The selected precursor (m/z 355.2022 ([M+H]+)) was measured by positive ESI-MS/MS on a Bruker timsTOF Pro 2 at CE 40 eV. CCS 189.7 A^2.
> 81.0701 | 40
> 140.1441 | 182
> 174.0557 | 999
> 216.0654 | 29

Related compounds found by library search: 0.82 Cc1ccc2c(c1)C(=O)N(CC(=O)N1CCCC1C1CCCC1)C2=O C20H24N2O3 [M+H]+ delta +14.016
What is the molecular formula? C21H26N2O3
Major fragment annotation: 174.0557 C10H8NO2+; 140.1441 C9H18N+; 81.0701 C6H9+
What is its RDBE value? 10
What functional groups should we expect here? amide, imide, benzene ring, piperidine
Structure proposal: C1CCCC2C1CCCN2C(=O)CCN1C(=O)c2ccc(C)cc2C1=O
Give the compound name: 2-[3-(decahydroquinolin-1-yl)-3-oxopropyl]-5-methyl-2,3-dihydro-1H-isoindole-1,3-dione
